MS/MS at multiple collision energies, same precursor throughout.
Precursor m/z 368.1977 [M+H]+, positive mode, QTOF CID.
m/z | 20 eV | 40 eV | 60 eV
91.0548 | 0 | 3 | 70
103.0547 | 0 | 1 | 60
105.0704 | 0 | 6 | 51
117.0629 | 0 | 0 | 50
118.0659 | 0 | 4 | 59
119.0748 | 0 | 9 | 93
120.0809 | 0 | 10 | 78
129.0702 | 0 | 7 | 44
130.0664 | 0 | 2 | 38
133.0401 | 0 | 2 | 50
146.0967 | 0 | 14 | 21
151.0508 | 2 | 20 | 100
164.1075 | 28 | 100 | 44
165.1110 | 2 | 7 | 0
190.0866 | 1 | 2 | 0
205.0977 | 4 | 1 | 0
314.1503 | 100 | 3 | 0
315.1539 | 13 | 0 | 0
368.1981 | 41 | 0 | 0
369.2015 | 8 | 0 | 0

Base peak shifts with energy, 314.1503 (C17H20N3O3+) first, then 151.0508 (C7H7N2O2+) at the top of the ramp.
Determine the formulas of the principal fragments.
314.1503 C17H20N3O3+; 164.1075 C10H14NO+; 151.0508 C7H7N2O2+; 146.0967 C10H12N+; 133.0401 C7H5N2O+; 130.0664 C9H8N+; 129.0702 C10H9+; 120.0809 C8H10N+
What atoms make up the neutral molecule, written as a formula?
C21H25N3O3
Annotation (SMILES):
O=C(NCc1ccnc(OCC2CC2)c1)N1CCOC(c2ccccc2)C1
Name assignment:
N-{[2-(cyclopropylmethoxy)pyridin-4-yl]methyl}-2-phenylmorpholine-4-carboxamide
